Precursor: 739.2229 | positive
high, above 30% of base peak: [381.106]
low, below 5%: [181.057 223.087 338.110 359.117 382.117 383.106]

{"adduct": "[2M+Na]+", "neutral_mass": "358.1165", "formula": "C18H18N2O6", "fragments": "381.106 C18H18N2NaO6+", "smiles": "n1c(C(=O)NC(C)c2ccc(OCC(=O)O)cc2)ccc2c1OCCO2", "instrument": "Bruker timsTOF Pro 2", "collision_energy": "20 eV", "ccs": "266.3"}
